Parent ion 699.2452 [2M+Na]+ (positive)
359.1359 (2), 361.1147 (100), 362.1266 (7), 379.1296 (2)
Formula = C19H18N2O4
Precursor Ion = C38H36N4NaO8+
Instrument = Bruker timsTOF Pro 2
Collision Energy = 20 eV
Ccs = 266.2
